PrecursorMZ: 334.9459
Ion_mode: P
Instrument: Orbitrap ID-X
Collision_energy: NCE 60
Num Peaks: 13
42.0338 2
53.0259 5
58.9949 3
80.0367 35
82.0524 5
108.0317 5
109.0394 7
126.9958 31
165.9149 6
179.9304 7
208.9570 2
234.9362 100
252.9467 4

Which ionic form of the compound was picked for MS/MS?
[M+H]+
Calc. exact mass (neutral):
333.9385
Which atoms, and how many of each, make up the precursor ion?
C8H8IN4OS+
Fragment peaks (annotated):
234.9362 C5H4IN2O+, 126.9958 C4H3N2OS+, 109.0394 C5H5N2O+, 82.0524 C4H6N2+, 80.0367 C4H4N2+
How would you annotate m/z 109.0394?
C5H5N2O+
What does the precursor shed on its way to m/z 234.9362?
C3H4N2S
Elemental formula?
C8H7IN4OS
Determine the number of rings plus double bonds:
7
What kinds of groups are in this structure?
amide, pyrazole, thiazole
SMILES:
Cn1ncc(I)c1C(=O)Nc1nccs1
